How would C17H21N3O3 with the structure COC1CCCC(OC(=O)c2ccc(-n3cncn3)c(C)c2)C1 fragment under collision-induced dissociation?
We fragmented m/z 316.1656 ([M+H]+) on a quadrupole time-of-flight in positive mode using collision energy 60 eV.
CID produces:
77.0393 486
79.0551 211
89.0393 138
91.0550 253
104.0503 99
106.0658 169
107.0500 636
116.0500 124
117.0583 71
118.0585 312
131.0609 259
132.0682 102
133.0766 298
135.0448 279
150.0562 60
158.0718 61
159.0560 77
160.0401 66
160.0878 81
204.0775 999
